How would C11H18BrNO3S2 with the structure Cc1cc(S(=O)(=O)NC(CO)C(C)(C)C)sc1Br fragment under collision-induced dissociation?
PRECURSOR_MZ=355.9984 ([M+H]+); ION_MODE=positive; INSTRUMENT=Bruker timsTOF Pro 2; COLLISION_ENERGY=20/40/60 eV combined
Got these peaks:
major (over 30%): 96.0034 [C5H4S+] 162.9222 [C4H4BrS+] 174.9215 [C5H4BrS+] 238.8836 [C5H4BrO2S2+] 255.9105 [C5H7BrNO2S2+] 257.9080
moderate (5 to 30%): 83.0862 [C6H11+] 94.9948 [C5H3S+] 130.9502 190.9167
CCS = 167.7
